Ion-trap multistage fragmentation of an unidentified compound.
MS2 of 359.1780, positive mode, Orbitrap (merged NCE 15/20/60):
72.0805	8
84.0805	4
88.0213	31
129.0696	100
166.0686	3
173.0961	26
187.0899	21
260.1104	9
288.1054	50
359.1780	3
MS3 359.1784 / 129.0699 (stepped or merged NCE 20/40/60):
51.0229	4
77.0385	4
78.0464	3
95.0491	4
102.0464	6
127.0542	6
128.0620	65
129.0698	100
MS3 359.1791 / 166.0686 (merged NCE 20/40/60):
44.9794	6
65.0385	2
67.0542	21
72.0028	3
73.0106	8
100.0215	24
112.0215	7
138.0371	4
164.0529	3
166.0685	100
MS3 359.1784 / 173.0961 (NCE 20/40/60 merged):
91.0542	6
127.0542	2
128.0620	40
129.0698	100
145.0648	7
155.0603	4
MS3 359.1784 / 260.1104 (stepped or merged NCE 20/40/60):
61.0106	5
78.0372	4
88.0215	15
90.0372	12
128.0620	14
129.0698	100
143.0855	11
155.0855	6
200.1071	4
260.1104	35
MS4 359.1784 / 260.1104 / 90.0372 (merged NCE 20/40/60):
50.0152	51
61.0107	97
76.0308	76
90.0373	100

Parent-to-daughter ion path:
C20H27N2O2S+, minus C10H18N2O2S gives C10H9+
C20H27N2O2S+, minus C11H15NO2 gives C9H12NS+
C20H27N2O2S+, minus C8H14N2OS gives C12H13O+
C20H27N2O2S+, minus C5H9NO gives C15H18NOS+, minus C12H10O gives C3H8NS+
Which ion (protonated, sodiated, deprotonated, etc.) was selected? [M+H]+
Formula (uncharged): C20H26N2O2S
Identify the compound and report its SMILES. O=C(C1CSCN1C(=O)CC1CCc2ccccc2C1)N1CCCC1
